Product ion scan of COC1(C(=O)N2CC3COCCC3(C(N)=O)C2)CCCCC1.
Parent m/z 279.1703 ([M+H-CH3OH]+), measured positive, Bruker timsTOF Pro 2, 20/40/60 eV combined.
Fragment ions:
peak_mz <- c(77.0389, 79.0547, 81.0703, 109.0653, 126.0916, 171.1131, 234.1494, 279.1704)
relInt <- c(0.07, 0.33, 0.68, 1.00, 0.07, 0.16, 0.13, 0.61)
